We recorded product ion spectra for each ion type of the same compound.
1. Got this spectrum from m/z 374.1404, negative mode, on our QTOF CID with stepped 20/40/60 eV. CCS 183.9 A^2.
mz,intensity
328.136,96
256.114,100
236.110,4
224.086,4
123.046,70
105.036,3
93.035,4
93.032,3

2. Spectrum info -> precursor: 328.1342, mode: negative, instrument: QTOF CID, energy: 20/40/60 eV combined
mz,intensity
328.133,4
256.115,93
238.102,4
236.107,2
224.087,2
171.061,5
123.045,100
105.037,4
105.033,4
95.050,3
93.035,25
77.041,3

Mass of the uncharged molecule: 329.1422 from 374.1404 as [M+HCOO]-, 329.1415 from 328.1342 as [M-H]-.
1. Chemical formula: C19H20FNO3
2. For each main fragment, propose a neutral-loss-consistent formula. from the [M+HCOO]- precursor, 328.136 C19H19FNO3-, 256.114 C16H15FNO-, 224.086 C15H11FN-, 123.046 C7H7O2-
3. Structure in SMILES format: CC(Oc1cccc(CO)c1)C(=O)NC1(c2ccc(F)cc2)CC1
